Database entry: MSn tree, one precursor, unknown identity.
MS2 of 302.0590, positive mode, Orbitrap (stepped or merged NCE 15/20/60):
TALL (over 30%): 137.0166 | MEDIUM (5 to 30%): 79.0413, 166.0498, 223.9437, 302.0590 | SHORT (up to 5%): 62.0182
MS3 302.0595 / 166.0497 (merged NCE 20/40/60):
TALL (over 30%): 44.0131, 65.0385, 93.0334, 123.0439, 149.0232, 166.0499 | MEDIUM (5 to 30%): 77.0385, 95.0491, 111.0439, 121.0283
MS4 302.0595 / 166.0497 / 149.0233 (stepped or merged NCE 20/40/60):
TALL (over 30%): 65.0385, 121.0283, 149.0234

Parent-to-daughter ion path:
C14H12N3O3S+, minus C6H4N2S gives C8H8NO3+, minus H3N gives C8H5O3+
ADDUCT	[M+H]+
FORMULA	C14H11N3O3S
SMILES	O=C(NC(=S)Nc1cccnc1)c1ccc2c(c1)OCO2
